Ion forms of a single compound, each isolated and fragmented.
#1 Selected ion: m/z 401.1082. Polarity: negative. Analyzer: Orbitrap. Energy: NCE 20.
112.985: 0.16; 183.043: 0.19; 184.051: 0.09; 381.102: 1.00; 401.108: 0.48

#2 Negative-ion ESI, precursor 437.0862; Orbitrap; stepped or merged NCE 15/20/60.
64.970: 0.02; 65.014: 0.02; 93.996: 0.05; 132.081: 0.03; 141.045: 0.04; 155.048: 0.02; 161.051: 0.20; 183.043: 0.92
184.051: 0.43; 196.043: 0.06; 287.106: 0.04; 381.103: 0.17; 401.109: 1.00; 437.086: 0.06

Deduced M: 402.1155 from 401.1082 as [M-H]-, 402.1168 from 437.0862 as [M+Cl]-.
{"formula": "C19H19FN4O3S", "fragments": "from the [M-H]- precursor, 381.102 C19H17N4O3S-, 184.051 C10H6N3O-, 183.043 C10H5N3O-", "smiles": "CNS(=O)(=O)c1cccc(C(C)NC(=O)c2cn[nH]c2-c2ccccc2F)c1"}
